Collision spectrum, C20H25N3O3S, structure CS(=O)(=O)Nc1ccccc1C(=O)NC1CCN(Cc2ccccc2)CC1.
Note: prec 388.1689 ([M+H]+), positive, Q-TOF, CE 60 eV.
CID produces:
82.065 : 11 [C5H8N+], 91.054 : 100 [C7H7+], 104.050 : 7 [C7H6N+], 105.059 : 7, 119.037 : 16 [C7H5NO+], 120.045 : 11 [C7H6NO+], 134.061 : 3 [C8H8NO+], 198.023 : 3 [C8H8NO3S+]
Collision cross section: 186.2
